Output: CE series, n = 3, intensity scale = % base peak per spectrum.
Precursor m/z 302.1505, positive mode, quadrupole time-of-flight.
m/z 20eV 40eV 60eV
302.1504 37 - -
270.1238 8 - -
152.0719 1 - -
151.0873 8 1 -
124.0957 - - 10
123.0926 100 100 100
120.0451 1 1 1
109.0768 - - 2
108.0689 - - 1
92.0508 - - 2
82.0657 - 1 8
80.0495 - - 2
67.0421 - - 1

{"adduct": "[M+H]+", "fragments": "123.0926 C7H11N2+", "formula": "C16H19N3O3", "smiles": "N(C(=O)Cc1c(C)nn(C)c1C)c1ccccc1C(=O)OC"}
